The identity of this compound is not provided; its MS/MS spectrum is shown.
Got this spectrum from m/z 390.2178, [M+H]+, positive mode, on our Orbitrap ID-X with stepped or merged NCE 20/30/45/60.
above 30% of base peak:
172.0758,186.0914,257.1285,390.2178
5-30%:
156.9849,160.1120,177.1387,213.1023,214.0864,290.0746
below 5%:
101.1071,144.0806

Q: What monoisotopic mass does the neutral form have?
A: 389.2103
Q: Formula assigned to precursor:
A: C24H28N3O2+
Q: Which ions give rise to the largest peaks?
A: 257.1285 C15H17N2O2+; 214.0864 C13H12NO2+; 213.1023 C13H13N2O+; 186.0914 C12H12NO+; 177.1387 C11H17N2+; 172.0758 C11H10NO+; 160.1120 C11H14N+; 101.1071 C5H13N2+
Q: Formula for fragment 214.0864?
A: C13H12NO2+
Q: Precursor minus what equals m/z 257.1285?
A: C9H11N
Q: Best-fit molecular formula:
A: C24H27N3O2
Q: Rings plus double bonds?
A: 13
Q: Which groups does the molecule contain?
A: amide, tertiary amine, benzene ring, pyridine
Q: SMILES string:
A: Cc1ccc2cc(CCC(=O)NCCN3CCc4ccccc4C3)c(=O)[nH]c2c1
Q: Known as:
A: 3-(2-HYDROXY-7-METHYLQUINOLIN-3-YL)-N-[2-(1,2,3,4-TETRAHYDROISOQUINOLIN-2-YL)ETHYL]PROPANAMIDE
